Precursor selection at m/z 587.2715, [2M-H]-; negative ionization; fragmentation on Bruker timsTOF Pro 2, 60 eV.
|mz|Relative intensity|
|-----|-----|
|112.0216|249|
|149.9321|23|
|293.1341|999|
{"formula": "C15H22N2O2S", "fragments": "112.0216 C5H6NS-", "smiles": "Cc1nc(CN2CC(C(=O)O)C3(CCCC3)C2)sc1C"}
